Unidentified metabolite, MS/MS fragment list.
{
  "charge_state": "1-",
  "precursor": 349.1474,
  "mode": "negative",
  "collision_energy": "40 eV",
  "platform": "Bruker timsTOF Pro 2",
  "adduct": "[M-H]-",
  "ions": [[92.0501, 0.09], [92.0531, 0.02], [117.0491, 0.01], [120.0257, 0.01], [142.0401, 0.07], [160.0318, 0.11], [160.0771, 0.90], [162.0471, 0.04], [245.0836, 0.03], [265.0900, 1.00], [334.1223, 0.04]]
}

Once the [M-H]- adduct is accounted for, M = 349.1474 + 1.0073 = 350.1547 Da.
Taking C20H19FN4O from the 63 candidates at 10 ppm (+1.1 ppm error, RDBE 13).
MS2 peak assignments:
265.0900 C15H10FN4-, loss of C5H8O
160.0771 C10H10NO-, loss of C10H8FN3
160.0318 C8H3FN3-, loss of C12H15NO
142.0401 C8H4N3-, loss of C12H14FNO
92.0501 C6H6N-, loss of C14H12FN3O
Fragment-to-structure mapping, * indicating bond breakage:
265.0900 *Nc1ccc(C(*)Nc2ncnc3c(F)cccc23)cc1
160.0771 *c1ccc(NC(=O)C2CC2)cc1
160.0318 *Nc1ncnc2c(F)cccc12
142.0401 *Nc1ncnc2c(*)cccc12
Conclusion: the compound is CC(Nc1ncnc2c(F)cccc12)c1ccc(NC(=O)C2CC2)cc1, formula C20H19FN4O.
